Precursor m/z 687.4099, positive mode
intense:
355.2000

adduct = [2M+Na]+
neutral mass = 332.2100
formula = C19H28N2O3
instrument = Bruker timsTOF Pro 2
collision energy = 40 eV
ccs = 267.1
